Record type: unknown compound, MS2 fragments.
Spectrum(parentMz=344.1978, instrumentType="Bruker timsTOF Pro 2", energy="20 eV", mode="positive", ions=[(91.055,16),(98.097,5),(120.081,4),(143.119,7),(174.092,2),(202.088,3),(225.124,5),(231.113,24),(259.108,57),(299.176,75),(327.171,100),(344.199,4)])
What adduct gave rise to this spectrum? [M+H]+. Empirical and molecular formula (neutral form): C19H25N3O3. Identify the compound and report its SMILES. NC(=O)CN(C(=O)C1CC(=O)N(Cc2ccccc2)C1)C1CCCC1.
